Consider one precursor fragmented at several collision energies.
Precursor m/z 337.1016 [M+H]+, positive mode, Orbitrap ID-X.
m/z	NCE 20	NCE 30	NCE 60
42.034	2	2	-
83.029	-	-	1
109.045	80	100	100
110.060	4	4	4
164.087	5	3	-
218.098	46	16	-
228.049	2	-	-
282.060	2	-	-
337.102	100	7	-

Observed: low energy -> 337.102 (C16H18FN2O3S+) base peak; high energy -> 109.045 (C7H6F+) base peak.
Question: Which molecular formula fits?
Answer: C16H17FN2O3S
Question: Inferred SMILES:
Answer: Cc1cc(OC2CN(S(=O)(=O)Cc3ccc(F)cc3)C2)ccn1
